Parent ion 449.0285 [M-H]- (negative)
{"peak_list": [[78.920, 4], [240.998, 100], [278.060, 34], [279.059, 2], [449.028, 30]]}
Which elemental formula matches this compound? C18H19BrN4O3S
Functional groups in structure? amide, lactam, benzene ring, thiazole, aryl bromide
Proposed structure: CN(CC(=O)Nc1ccccc1Br)C(=O)Cc1csc(N2CCCC2=O)n1
Instrument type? Bruker timsTOF Pro 2
Collision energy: 20 eV
Collision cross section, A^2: 186.2
